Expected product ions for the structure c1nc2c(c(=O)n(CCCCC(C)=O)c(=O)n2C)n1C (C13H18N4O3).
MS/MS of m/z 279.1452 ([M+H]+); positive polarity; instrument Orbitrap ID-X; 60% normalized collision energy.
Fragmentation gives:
43.0178 (rel. 999); 138.0661 (rel. 385); 181.0720 (rel. 345); 42.0338 (rel. 269); 110.0711 (rel. 242); 83.0602 (rel. 109); 69.0445 (rel. 107); 67.0289 (rel. 99); 108.0555 (rel. 97); 137.0821 (rel. 95); 135.0665 (rel. 85); 99.0802 (rel. 69)
